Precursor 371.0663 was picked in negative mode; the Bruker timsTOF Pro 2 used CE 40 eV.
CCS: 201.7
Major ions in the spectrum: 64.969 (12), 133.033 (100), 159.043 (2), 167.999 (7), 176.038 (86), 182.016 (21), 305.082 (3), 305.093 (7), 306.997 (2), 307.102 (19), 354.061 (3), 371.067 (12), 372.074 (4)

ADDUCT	[M-H]-
FORMULA	C16H18ClFN2O3S
SMILES	C(=O)(NCCc1c[nH]c2cc(F)c(Cl)cc12)C1CCCS(=O)(=O)C1
NAME	N-[2-(5-chloro-6-fluoro-1H-indol-3-yl)ethyl]-1,1-dioxo-1lambda6-thiane-3-carboxamide
